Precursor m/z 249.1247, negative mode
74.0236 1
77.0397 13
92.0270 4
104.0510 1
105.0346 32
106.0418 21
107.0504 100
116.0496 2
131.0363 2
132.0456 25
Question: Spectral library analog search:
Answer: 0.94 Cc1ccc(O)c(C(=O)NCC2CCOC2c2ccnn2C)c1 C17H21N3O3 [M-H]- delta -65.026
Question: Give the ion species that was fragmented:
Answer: [M-H]-
Question: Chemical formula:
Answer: C13H18N2O3
Question: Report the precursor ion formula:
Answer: C13H17N2O3-
Question: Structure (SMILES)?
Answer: CCCNC(=O)CNC(=O)c1cc(C)ccc1O
Question: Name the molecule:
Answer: 2-[(2-hydroxy-5-methylphenyl)formamido]-N-propylacetamide
Question: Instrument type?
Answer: Bruker timsTOF Pro 2
Question: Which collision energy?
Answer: 60 eV
Question: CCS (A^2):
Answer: 160.3
